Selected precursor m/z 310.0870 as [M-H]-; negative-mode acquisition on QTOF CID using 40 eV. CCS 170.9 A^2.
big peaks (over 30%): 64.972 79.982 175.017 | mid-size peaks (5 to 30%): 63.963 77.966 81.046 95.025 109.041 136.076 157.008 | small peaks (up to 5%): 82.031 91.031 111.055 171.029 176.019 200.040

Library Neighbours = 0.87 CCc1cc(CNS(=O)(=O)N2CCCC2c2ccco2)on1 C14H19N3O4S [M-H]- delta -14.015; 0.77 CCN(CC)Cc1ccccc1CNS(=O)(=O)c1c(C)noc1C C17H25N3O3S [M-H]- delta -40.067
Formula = C13H17N3O4S
Fragments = 175.017 C5H7N2O3S-, 136.076 C8H10NO-, 109.041 C5H5N2O-, 95.025 C4H3N2O-, 81.046 C4H5N2-, 79.982 H2NO2S-, 64.972 HO2S-, 63.963 O2S-
Rdbe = 7
Groups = sulfonamide, pyrrolidine, furan
Smiles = Cc1cc(CNS(=O)(=O)N2CCCC2c2ccco2)on1
